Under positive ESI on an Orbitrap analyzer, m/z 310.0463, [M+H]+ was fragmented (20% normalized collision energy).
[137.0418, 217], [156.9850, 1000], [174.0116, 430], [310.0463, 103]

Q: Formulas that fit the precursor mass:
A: C15H13ClFNOS (-0.1 ppm), C9H13Cl2N5O3 (-1.7 ppm), C13H9F2N3O2S (+2.2 ppm), C11H14F2NO3PS (-3.2 ppm), C10H8ClF4N5 (-4.6 ppm); 33 CHNOPSFCl formulas within 5 ppm
Q: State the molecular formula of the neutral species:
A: C15H13ClFNOS
Q: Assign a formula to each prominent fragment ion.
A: 174.0116 C7H6ClFNO+, 156.9850 C7H3ClFO+, 137.0418 C8H9S+
Q: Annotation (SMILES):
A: O=C(NCC1(c2ccsc2)CC1)c1ccc(F)cc1Cl
